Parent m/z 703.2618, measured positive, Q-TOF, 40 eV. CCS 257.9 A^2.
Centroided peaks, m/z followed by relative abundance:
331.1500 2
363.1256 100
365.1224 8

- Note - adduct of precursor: [2M+Na]+
- Monoisotopic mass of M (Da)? 340.1358
- Determine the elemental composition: C18H20N4OS
- Key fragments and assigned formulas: 363.1256 C18H20N4NaOS+
